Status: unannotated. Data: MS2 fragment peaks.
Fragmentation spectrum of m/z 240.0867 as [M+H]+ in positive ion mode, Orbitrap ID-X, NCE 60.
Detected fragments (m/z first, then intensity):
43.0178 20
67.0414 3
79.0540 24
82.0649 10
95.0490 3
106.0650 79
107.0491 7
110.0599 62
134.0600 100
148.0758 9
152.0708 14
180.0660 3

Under [M+H]+, neutral M equals 240.0867 - 1.0073 = 239.0794 Da.
Q: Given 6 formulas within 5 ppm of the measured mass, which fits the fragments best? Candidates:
C7H9F4N5 +0.1 ppm, 35%
C11H13NO5 +0.2 ppm, 100%
C9H15F2NO2S +1.1 ppm, 37%
C12H17NS2 -3.4 ppm, 35%
C6H14ClN5O3 +3.8 ppm, 49%
m/z 106.0650 fits C7H8N+ from C11H13NO5 but has no sub-formula in C6H14ClN5O3.
Top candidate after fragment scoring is C11H13NO5 at +0.2 ppm with RDBE 6.
Peak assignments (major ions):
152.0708 C8H10NO2+, loss of C3H4O3
148.0758 C9H10NO+, loss of C2H4O4
134.0600 C8H8NO+, loss of C3H6O4
110.0599 C6H8NO+, loss of C5H6O4
106.0650 C7H8N+, loss of C4H6O5
82.0649 C5H8N+, loss of C6H6O5
43.0178 C2H3O+, loss of C9H11NO4
The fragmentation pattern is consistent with c1(CCC(=O)O)c[nH]c(C(C)=O)c1CC(=O)O, formula C11H13NO5.
Class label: Organooxygen compounds / Carbonyl compounds
